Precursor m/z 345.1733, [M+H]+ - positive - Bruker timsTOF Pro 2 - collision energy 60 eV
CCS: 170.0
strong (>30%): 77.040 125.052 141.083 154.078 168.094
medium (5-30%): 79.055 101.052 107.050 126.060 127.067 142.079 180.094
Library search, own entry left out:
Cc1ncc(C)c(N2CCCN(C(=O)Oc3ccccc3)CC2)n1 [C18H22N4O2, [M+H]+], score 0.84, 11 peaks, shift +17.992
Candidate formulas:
C20H25ClN2O (+1.4 ppm), C16H26FN2O3P (-1.4 ppm), C10H23ClF2N8O (+2.6 ppm), C18H21FN4O2 (+3.4 ppm), C9H25ClN8O4 (-7.9 ppm); 52 CHNOPSFCl formulas within 10 ppm
Best-fit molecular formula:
C18H21FN4O2
Peak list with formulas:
168.094 C8H11FN3+; 154.078 C7H9FN3+; 142.079 C6H9FN3+; 126.060 C6H7FN2+; 125.052 C6H6FN2+
For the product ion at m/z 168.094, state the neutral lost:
C10H11NO2
Molecular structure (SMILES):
Cc1nc(C)c(F)c(N2CCCN(C(=O)Oc3ccccc3)CC2)n1
